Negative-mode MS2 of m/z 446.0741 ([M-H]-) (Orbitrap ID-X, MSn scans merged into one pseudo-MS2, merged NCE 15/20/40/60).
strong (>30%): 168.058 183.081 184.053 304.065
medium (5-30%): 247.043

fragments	247.043 C13H11O3S-; 183.081 C13H11O-; 168.058 C12H8O-
formula	C21H21NO6S2
rdbe	12
smiles	COc1ccc(-c2ccc(S(=O)(=O)N3CC(S(=O)(=O)Cc4ccco4)C3)cc2)cc1
